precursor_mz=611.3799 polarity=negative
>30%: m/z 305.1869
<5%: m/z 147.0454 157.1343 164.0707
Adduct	[2M-H]-
Formula	C17H26N2O3
Groups	carboxylic acid; amide; secondary amine; benzene ring
Smiles	CNC(CC(C)(C)C)C(=O)NC(Cc1ccccc1)C(=O)O
Instrument	Bruker timsTOF Pro 2
Collision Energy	40 eV
Ccs	247.3
